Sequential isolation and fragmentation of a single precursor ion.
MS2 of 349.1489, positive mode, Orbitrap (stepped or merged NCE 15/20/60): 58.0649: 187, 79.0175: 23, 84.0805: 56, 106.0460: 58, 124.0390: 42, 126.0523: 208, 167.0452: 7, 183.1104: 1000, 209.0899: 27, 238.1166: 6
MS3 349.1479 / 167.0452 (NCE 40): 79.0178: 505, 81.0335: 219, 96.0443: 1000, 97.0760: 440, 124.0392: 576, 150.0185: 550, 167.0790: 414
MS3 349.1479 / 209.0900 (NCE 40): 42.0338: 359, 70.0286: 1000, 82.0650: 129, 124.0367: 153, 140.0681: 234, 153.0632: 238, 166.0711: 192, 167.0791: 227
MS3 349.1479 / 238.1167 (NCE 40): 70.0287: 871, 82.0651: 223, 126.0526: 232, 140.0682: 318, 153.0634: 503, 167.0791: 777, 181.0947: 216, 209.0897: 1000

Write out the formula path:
C14H20F3N4O3+, minus C7H13F3N2 gives C7H7N2O3+
C14H20F3N4O3+, minus C6H8N2O2 gives C8H12F3N2O+
C14H20F3N4O3+, minus C5H5NO2 gives C9H15F3N3O+
{"adduct": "[M+H]+", "formula": "C14H19F3N4O3", "smiles": "C(=O)(NCc1ccc(C(N)=O)o1)N1CCN(CC(F)(F)F)C(C)C1"}
